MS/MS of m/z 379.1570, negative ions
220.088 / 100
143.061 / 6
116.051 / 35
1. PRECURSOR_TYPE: [M-H]-
2. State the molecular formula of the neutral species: C24H20N4O
3. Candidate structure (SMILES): O=C(Nc1ccc2c(c1)CCC2)c1cn(-c2ccccc2)nc1-c1cccnc1
4. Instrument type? Bruker timsTOF Pro 2
5. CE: 40 eV
6. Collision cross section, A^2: 205.8
